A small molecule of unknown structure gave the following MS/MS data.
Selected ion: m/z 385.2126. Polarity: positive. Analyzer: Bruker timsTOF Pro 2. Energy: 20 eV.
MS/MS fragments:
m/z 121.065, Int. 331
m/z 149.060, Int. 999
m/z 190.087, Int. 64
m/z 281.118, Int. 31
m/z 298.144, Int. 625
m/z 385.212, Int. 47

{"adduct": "[M+H]+", "formula": "C22H28N2O4", "rdbe": "10", "smiles": "c1(OC)ccc(C(CNCc2ccc3c(c2)OCCO3)N2CCOCC2)cc1"}
